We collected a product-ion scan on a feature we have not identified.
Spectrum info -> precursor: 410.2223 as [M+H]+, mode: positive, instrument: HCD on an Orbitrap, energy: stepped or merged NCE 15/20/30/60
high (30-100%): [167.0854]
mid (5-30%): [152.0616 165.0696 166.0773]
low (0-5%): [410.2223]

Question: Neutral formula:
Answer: C27H27N3O
Question: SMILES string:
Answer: O=C(Cc1c[nH]c2ccccc12)N1CCN(C(c2ccccc2)c2ccccc2)CC1
